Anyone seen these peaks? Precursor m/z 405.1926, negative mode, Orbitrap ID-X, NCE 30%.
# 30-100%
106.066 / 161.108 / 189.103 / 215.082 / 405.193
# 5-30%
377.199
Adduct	[M-H]-
Neutral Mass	406.2005
Formula	C23H26N4O3
Smiles	O=C(Nc1ccc(C(=O)N2CCCC2)cc1)C(=O)N1CCN(c2ccccc2)CC1
